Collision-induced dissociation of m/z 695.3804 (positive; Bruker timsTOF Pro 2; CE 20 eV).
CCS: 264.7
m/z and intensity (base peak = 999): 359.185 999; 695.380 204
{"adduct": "[2M+Na]+", "formula": "C20H24N4O", "fragments": "359.185 C20H24N4NaO+", "rdbe": "11"}
